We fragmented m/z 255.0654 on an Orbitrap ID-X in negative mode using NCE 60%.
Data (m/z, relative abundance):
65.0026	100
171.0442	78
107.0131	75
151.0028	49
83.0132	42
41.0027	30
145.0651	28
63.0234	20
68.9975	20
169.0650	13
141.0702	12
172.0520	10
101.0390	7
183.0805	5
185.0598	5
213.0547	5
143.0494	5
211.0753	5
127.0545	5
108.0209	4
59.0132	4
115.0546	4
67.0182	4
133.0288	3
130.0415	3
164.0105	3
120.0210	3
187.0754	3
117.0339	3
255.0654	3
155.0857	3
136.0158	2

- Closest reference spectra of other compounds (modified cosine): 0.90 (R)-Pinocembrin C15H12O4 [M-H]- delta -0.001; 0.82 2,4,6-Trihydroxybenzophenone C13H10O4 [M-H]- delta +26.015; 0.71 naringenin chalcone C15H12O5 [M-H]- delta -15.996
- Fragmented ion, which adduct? [M-H]-
- What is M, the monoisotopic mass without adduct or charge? 256.0736
- Possible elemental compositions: C10H13ClN4O2 (-0.1 ppm), C16H13FS (+1.9 ppm), C9H21O2PS2 (+2.4 ppm), C15H12O4 (-3.4 ppm); 15 CHNOPSFCl formulas within 5 ppm
- Proposed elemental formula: C15H12O4
- formula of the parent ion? C15H11O4-
- Identify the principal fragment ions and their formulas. 211.0753 C14H11O2-; 151.0028 C7H3O4-; 133.0288 C8H5O2-; 115.0546 C9H7-; 108.0209 C6H4O2-; 107.0131 C6H3O2-; 101.0390 C8H5-; 63.0234 C5H3-
- Identify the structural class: Phenylpropanoids and polyketides / Linear 1,3-diarylpropanoids
- Where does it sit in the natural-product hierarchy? Shikimates and Phenylpropanoids; Flavonoids; Chalcones
- Inferred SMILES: O=C(C=Cc1ccccc1)c1c(O)cc(O)cc1O
- Compound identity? Pinocembrin chalcone
